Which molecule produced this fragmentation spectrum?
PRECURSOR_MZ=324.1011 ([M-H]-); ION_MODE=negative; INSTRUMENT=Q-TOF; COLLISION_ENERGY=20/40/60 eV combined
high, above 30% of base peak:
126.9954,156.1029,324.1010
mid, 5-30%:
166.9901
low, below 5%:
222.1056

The [M-H]- assignment implies a neutral mass of 324.1011 + 1.0073 = 325.1084 Da.
Elemental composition C16H20ClNO4 (+0.9 ppm, RDBE 7), picked from 56 formulas within 10 ppm.
Going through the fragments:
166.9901 C8H4ClO2-, loss of C8H15NO2
156.1029 C8H14NO2-, loss of C8H5ClO2
126.9954 C6H4ClO-, loss of C10H15NO3
Fragment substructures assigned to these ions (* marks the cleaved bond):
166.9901 *C(=O)COc1ccc(Cl)cc1
156.1029 *N1CCCC(CCC(=O)O)C1
126.9954 *Oc1ccc(Cl)cc1
Assigned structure C(CC1CCCN(C(=O)COc2ccc(Cl)cc2)C1)C(=O)O; molecular formula C16H20ClNO4.
